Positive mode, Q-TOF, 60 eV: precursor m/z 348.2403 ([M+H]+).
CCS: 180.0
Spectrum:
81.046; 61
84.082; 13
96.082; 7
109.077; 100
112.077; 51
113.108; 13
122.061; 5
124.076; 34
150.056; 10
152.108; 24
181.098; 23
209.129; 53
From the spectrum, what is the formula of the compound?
C18H29N5O2
Any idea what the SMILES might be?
CCn1ccnc1CN1CCCN(C(=O)C2(C(=O)NC)CCC2)CC1
